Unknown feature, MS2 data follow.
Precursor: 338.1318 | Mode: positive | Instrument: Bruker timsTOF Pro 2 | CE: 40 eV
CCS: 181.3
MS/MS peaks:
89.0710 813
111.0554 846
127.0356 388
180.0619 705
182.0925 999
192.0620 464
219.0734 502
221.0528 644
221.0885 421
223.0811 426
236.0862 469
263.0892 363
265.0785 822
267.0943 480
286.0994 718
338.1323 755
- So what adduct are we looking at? [M+H]+
- Formula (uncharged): C16H17F2N3O3
- Substructures: phenol; methoxy; aniline nitrogen; benzene ring; morpholine; pyrimidine; aryl fluoride
- Tentative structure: COCc1nc(O)cc(N2CCOC(c3ccc(F)c(F)c3)C2)n1
